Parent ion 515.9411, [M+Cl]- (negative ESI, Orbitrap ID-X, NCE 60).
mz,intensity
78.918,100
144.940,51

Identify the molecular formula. C18H14BrCl2N5O2. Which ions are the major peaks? 144.940 C3H2BrN2-; 78.918 Br-. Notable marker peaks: 78.918 = bromide. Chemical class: Organoheterocyclic compounds > Pyridines and derivatives > Pyrazolylpyridines. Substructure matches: amide, benzene ring, pyridine, pyrazole, aryl chloride, aryl bromide. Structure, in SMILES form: Brc1cc(C(=O)Nc2c(C)cc(Cl)cc2C(=O)NC)n(-c2ncccc2Cl)n1. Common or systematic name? Chlorantraniliprole.
